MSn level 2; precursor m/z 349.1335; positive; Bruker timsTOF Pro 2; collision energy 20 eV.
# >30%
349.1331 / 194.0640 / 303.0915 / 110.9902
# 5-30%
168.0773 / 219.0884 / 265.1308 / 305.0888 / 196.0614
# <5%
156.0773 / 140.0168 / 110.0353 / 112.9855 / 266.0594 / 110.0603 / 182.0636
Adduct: [M+H]+
Neutral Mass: 348.1256
Precursor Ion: C16H21N4O3S+
Formula: C16H20N4O3S
Rdbe: 9
Groups: ester, amide, piperidine, thiophene, pyrazole
Smiles: c1[nH]n(C2CCN(C(=O)c3cccs3)CC2)c(=N)c1C(=O)OCC
